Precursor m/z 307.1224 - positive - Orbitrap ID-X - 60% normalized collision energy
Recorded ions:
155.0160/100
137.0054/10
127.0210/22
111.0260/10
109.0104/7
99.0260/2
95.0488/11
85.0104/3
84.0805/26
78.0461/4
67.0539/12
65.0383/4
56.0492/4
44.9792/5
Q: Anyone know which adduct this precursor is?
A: [M+H]+
Q: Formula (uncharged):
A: C14H18N4O2S
Q: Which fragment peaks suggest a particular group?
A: 84.0805 = tetrahydropyridinium (piperidine type)
Q: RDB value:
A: 8
Q: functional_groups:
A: carboxylic acid; tertiary amine; piperidine; thiophene
Q: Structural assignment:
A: Cc1sc(C(=O)O)cc1CN1CCCC(n2cncn2)C1
